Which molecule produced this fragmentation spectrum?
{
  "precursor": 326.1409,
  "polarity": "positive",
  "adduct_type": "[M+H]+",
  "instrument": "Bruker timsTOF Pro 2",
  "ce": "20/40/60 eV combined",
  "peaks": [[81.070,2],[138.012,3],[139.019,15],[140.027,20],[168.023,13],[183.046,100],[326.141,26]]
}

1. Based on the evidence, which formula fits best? C16H20FNO5
2. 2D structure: c1cc(F)c(C(=O)NC2CCC(C(=O)O)CC2)c(OC)c1OC
